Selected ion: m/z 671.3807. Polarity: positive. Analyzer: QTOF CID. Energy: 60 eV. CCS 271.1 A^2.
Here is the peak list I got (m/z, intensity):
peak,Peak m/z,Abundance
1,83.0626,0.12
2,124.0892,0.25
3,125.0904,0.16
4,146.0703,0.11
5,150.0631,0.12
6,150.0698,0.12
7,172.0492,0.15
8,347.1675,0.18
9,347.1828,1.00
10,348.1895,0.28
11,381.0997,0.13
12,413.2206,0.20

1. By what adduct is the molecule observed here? [2M+Na]+
2. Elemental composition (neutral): C19H24N4O
3. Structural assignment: Cc1nccc(CNC(=O)NC2CCC(c3ccccc3)CC2)n1
